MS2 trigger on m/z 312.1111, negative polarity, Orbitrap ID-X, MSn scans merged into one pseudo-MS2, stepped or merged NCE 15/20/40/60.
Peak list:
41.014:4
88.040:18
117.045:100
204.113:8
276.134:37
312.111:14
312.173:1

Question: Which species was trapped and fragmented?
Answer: [M+Cl]-
Question: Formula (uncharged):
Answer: C14H19N3O3
Question: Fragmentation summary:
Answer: 276.134 C14H18N3O3-; 117.045 C7H5N2-; 88.040 C3H6NO2-
Question: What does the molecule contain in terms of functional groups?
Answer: amide, alcohol, benzene ring, imidazole
Question: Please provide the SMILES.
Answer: CC(O)C(=O)NC(C)(CO)Cn1cnc2ccccc21
